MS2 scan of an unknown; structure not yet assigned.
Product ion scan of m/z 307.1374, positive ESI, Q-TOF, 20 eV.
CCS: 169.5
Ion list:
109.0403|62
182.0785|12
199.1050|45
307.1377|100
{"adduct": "[M+H]+", "neutral_mass": "306.1292", "precursor_ion": "C15H17F2N4O+", "fragments": "199.1050 C10H13F2N2+, 182.0785 C10H10F2N+, 109.0403 C5H5N2O+", "formula": "C15H16F2N4O", "rdbe": "9", "groups": "amide; aniline nitrogen; benzene ring; pyrrolidine; pyrazole; aryl fluoride", "smiles": "Cc1[nH]ncc1C(=O)NC1CCN(c2ccc(F)cc2F)C1"}
